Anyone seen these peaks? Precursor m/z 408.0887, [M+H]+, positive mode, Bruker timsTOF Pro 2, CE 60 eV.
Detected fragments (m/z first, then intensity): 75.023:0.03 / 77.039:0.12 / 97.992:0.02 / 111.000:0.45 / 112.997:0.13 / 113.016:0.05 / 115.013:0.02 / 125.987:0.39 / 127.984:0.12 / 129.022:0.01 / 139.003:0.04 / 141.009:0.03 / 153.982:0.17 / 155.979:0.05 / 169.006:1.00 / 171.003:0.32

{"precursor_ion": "C19H20Cl2N3O3+", "diagnostic_ions": "77.039 = phenyl", "formula": "C19H19Cl2N3O3", "rdbe": "11", "smiles": "COc1ccc(Cl)cc1C(=O)N1CCC(C(=O)Nc2ccc(Cl)cn2)CC1"}
